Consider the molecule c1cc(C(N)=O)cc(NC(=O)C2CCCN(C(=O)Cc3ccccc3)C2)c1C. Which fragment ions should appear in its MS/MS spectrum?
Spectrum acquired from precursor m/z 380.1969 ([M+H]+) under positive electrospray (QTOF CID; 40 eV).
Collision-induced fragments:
m/z & Abundance & Ion \\
84.0812 & 65 & C5H10N+ \\
91.0543 & 25 & C7H7+ \\
112.0763 & 100 & C6H10NO+ \\
196.1119 & 21 &  \\
202.1207 & 20 & C13H16NO+ \\
224.1092 & 55 &  \\
252.1011 & 80 &  \\
363.1693 & 32 & C22H23N2O3+ \\
